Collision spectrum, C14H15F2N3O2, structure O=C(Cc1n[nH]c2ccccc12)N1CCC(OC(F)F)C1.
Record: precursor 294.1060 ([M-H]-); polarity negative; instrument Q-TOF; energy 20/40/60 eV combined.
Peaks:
+ 0-5% at m/z 294.105 [C14H14F2N3O2-].
++ 5-30% at m/z 101.040,129.045 [C8H5N2-],131.061 [C8H7N2-],157.041 [C9H5N2O-].
+++ 30-100% at m/z 226.099 [C13H12N3O-].
Ion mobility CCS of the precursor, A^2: 159.4
